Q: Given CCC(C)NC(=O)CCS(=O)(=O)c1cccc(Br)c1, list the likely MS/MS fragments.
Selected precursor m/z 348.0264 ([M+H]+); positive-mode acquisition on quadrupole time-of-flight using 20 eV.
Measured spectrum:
128.1076 (Intensität 21) = C7H14NO+
202.9166 (Intensität 100) = C6H4BrOS+
274.9376 (Intensität 72) = C9H8BrO3S+
291.9641 (Intensität 20) = C9H11BrNO3S+
348.0268 (Intensität 67) = C13H19BrNO3S+
CCS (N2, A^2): 173.2
